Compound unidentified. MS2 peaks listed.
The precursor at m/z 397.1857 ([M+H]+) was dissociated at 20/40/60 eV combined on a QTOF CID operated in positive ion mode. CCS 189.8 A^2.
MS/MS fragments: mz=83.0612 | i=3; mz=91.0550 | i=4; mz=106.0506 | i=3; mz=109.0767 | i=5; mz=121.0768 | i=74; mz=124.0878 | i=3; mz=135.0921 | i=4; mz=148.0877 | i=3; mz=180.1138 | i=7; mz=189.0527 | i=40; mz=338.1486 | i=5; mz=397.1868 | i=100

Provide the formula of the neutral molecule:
C19H23F3N4O2
Count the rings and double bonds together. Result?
9
Does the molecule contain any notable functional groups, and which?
amide, tertiary amine, benzene ring, pyrrolidine, imidazole, trifluoromethyl
Top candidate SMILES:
CC(=O)NC1CN(Cc2cccc(OCC(F)(F)F)c2)CC1c1nccn1C
Q: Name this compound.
N-[(3S,4R)-4-(1-methyl-1H-imidazol-2-yl)-1-{[3-(2,2,2-trifluoroethoxy)phenyl]methyl}pyrrolidin-3-yl]acetamide
